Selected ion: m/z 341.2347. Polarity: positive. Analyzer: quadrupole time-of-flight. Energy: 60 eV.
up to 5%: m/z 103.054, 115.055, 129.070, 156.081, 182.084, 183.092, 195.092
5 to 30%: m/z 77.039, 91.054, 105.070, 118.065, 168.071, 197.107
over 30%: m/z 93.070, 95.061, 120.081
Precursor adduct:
[M+H]+
So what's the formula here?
C20H28N4O
Enter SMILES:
Cn1cc(CC(=O)NCc2ccccc2CN2CCCCCC2)cn1
Chemical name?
N-({2-[(azepan-1-yl)methyl]phenyl}methyl)-2-(1-methyl-1H-pyrazol-4-yl)acetamide
